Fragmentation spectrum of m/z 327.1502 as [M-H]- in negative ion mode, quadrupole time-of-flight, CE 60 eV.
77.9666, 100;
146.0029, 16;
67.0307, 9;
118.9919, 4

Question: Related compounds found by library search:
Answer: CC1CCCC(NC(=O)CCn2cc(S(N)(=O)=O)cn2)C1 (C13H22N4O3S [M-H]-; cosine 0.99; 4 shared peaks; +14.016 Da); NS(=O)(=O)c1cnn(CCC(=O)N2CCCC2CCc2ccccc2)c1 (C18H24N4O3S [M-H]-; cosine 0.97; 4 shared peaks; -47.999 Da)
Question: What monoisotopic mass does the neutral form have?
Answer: 328.1569
Question: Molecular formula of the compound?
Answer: C14H24N4O3S
Question: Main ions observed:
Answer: 146.0029 C3H4N3O2S-, 77.9666 NO2S-, 67.0307 C3H3N2-
Question: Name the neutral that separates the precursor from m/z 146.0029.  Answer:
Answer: C11H19NO
Question: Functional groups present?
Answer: amide; sulfonamide; pyrazole
Question: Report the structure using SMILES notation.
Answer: NS(=O)(=O)c1cnn(CCC(=O)N(C)C2CCCCCC2)c1
